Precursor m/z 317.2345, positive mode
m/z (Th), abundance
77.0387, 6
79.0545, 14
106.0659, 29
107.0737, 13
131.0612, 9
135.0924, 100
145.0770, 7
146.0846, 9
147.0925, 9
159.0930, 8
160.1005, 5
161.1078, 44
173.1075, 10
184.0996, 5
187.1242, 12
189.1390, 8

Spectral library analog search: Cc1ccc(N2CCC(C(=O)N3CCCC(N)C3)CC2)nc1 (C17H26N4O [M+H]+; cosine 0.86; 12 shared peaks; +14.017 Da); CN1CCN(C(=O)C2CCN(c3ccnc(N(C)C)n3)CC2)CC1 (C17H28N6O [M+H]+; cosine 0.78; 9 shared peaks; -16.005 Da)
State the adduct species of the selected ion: [M+H]+
Empirical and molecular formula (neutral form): C18H28N4O
Loss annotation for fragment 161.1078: C8H16N2O
Output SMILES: CCc1ccc(N2CCC(C(=O)N3CCN(C)CC3)CC2)nc1
Which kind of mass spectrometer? Bruker timsTOF Pro 2
CE: 60 eV
CCS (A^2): 258.3
